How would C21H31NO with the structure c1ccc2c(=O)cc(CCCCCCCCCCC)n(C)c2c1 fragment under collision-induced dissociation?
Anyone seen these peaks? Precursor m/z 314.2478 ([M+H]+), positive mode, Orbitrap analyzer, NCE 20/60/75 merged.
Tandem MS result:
tall [>30%]: 314.2481 / 173.0838 | medium [5-30%]: 186.0917 / 158.0603 / 144.0810 / 132.0571 / 131.0493 | short [<5%]: 200.1073 / 172.0761 / 159.0681 / 130.0653
